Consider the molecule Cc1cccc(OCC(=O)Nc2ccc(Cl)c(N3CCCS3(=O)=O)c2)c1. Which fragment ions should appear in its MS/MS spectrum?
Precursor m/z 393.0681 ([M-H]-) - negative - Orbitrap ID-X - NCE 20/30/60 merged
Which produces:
107.0496:100 154.0057:15 243.0684:40 245.9988:20 285.9938:12 301.0741:16 335.0617:41 393.0674:54
